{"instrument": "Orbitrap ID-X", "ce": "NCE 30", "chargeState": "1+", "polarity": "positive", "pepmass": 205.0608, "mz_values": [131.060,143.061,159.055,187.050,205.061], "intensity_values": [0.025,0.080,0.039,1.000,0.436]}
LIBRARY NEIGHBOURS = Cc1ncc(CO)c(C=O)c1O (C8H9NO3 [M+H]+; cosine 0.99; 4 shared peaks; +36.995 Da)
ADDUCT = [M+H]+
FORMULA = C10H8N2O3
FRAGMENTS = 187.050 C10H7N2O2+; 159.055 C9H7N2O+; 143.061 C9H7N2+
NEUTRAL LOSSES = H2O (water) to 187.050; CH2O2 (formic acid (or H2O + CO)) to 159.055
SMILES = O=C(O)c1cc(-n2ccnc2)ccc1O
